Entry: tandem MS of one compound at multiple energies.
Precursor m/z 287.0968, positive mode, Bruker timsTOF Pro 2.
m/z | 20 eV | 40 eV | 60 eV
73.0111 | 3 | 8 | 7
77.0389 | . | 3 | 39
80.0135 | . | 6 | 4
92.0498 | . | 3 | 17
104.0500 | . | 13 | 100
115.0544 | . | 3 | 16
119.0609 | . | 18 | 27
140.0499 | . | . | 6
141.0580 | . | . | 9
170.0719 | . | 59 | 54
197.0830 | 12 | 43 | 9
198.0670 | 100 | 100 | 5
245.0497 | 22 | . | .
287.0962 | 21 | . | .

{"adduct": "[M+H]+", "fragments": "197.0830 C11H9N4+; 77.0389 C6H5+", "formula": "C14H14N4OS", "smiles": "OCC(C)Sc1ccc2nnc(-c3ccccc3)n2n1"}
